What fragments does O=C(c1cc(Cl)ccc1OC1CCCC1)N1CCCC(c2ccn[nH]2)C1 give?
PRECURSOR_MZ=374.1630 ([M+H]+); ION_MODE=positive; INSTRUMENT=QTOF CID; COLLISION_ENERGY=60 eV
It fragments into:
m/z	70.0657	72.9846	81.0453	83.0609	99.0000	123.0921	126.9947	135.0920	141.0706	142.0778	150.1031	152.1186	154.9897	169.0651	170.0726	205.0420
int	125	50	161	202	328	289	331	167	26	44	94	486	999	24	29	36
assignment	C4H8N+	-	C4H5N2+	C4H7N2+	C5H4Cl+	C7H11N2+	C6H4ClO+	C8H11N2+	C11H9+	C11H10+	C8H12N3+	C8H14N3+	C7H4ClO2+	C12H9O+	-	C12H10ClO+
Ion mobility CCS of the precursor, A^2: 188.9
